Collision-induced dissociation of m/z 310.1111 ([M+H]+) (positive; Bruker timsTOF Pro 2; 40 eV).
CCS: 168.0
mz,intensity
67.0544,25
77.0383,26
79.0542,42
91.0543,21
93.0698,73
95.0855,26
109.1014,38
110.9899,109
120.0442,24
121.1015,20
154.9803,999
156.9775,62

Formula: C15H19NO4S
Groups: carboxylic acid, amide, pyrrolidine, thiophene
Smiles: O=C(O)c1ccc(C(=O)N2CCCC2C2CCOCC2)s1
Name: 5-[2-(oxan-4-yl)pyrrolidine-1-carbonyl]thiophene-2-carboxylic acid
